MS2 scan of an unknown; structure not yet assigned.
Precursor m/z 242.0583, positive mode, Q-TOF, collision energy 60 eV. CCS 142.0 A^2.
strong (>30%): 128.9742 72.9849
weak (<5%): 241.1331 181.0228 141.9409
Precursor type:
[M+H-CH3OH]+
Identify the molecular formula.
C12H16ClNO4
Annotated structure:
COCC1CC(OC)CN1C(=O)c1ccoc1Cl
